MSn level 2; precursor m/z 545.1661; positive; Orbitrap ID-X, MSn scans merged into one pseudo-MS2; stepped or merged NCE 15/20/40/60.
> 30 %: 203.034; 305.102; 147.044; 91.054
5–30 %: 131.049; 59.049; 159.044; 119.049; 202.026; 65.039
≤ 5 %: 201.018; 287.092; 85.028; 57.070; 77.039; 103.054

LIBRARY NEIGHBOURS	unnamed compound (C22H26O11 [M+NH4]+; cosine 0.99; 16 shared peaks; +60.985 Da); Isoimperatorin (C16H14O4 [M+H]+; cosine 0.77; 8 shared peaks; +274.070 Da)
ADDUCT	[M+H-2H2O]+
FORMULA	C27H32O14
DIAGNOSTIC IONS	91.054 = benzyl/tropylium
NP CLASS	Shikimates and Phenylpropanoids; Flavonoids
GROUPS	ketone; phenol; alcohol; glycoside; benzene ring
SMILES	c1(O)cc(OC2OC(COC3OC(C)C(O)C(O)C3O)C(O)C(O)C2O)cc2c1C(=O)CC(c1ccc(O)cc1)O2
NAME	Naringenin-7-O-rutinoside
MAIN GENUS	Citrus
